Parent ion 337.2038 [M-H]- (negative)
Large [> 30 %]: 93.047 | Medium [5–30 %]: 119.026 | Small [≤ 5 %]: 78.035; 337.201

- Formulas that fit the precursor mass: C20H26N4O (+1.2 ppm), C18H31N2O2P (-3.7 ppm), C12H27FN6O4 (+9.7 ppm); 26 CHNOPSFCl formulas within 10 ppm
- Molecular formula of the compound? C20H26N4O
- Top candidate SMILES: c1ccccc1CN1CCC(N(C)C(=O)Nc2ccncc2)CC1C
- Which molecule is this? 3-(1-benzyl-2-methylpiperidin-4-yl)-3-methyl-1-(pyridin-4-yl)urea
- Which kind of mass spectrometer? Bruker timsTOF Pro 2
- CE: 40 eV
- CCS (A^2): 196.1
